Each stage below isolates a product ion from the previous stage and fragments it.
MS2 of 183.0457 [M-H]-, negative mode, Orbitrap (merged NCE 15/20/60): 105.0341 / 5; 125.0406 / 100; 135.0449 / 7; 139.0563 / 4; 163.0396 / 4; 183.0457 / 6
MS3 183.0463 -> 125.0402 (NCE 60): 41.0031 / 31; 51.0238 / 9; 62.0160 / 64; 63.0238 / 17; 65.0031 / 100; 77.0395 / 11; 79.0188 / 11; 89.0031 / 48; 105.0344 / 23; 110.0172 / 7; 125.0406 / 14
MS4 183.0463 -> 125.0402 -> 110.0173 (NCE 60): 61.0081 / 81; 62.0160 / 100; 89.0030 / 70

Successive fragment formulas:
C9H8FO3- -(C2H2O2)-> C7H6FO- -(CH3)-> C6H3FO-
formula: C9H9FO3
smiles: Cc1ccc(F)c(OCC(=O)O)c1
